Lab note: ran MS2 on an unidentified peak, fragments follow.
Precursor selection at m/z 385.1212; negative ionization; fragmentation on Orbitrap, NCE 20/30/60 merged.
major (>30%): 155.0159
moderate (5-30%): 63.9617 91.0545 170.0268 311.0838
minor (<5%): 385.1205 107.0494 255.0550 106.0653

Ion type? [M-H]-
Elemental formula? C20H22N2O4S
Candidate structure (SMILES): CCOC(=O)C(Cc1c[nH]c2ccccc12)NS(=O)(=O)c1ccc(C)cc1
